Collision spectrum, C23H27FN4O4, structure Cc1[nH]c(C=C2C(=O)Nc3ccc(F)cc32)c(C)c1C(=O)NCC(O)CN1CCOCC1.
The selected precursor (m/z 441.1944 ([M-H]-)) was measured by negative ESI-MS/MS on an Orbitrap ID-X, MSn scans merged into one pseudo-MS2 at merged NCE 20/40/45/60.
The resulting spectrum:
255.0929 100
441.1926 58 C23H26FN4O4-
41.9983 17 CNO-
355.1645 10
94.0661 8 C6H8N-
294.1038 8
212.0750 7 C13H9FN2-
211.0672 6 C13H8FN2-
149.0281 5
92.0504 5 C6H6N-
177.0554 5
227.0984 4 C14H12FN2-
280.0882 4
240.0698 3
162.0321 2
192.0789 2
